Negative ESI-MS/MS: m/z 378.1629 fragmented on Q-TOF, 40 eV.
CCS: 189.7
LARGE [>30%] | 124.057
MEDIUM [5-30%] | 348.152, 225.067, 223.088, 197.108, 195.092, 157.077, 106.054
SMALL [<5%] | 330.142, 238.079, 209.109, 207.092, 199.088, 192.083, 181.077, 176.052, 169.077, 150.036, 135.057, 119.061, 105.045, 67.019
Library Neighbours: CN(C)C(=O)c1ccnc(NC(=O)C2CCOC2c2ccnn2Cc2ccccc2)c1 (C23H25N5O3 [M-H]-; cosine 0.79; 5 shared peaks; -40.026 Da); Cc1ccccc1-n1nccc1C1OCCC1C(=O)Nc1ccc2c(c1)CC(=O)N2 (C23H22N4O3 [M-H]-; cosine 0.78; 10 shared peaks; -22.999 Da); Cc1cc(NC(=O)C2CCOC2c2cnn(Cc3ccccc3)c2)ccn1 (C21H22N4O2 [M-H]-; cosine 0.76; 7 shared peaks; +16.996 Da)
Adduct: [M-H]-
Candidate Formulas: C16H28Cl2FN5 (-1.1 ppm), C22H22FN3O2 (+1.5 ppm), C12H26FN9S2 (-9.2 ppm); 80 CHNOPSFCl formulas within 10 ppm
Formula: C22H22FN3O2
Fragments: 348.152 C21H19FN3O-; 223.088 C14H11N2O-; 124.057 C7H7FN-
Smiles: Cc1cc(F)ccc1NC(=O)C1CCOC1c1ccnn1Cc1ccccc1
